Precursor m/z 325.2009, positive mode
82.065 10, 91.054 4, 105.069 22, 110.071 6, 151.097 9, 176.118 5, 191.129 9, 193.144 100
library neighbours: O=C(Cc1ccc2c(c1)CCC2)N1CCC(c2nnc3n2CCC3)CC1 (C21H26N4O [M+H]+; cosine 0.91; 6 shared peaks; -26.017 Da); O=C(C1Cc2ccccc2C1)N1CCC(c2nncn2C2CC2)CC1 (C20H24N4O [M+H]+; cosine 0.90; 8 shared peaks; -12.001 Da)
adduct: [M+H]+
formula: C19H24N4O
fragments: 193.144 C10H17N4+; 191.129 C10H15N4+; 176.118 C10H14N3+; 151.097 C7H11N4+; 110.071 C5H8N3+; 105.069 C8H9+; 91.054 C7H7+; 82.065 C5H8N+
smiles: O=C(CCc1ccccc1)N1CCC(c2nncn2C2CC2)CC1
instrument: Orbitrap ID-X
collision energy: NCE 45%
